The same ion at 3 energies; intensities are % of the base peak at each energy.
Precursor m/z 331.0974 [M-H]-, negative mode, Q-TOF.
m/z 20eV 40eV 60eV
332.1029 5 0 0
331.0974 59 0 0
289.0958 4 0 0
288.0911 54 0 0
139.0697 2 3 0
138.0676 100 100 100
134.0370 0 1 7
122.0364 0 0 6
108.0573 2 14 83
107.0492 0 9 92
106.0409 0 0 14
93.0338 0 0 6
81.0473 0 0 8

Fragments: 138.0676 C6H8N3O-; 108.0573 C5H6N3-; 106.0409 C5H4N3-
Formula: C16H17ClN4O2
Smiles: COCc1cc(NC(=O)N2CCc3cc(Cl)ccc3C2)ncn1
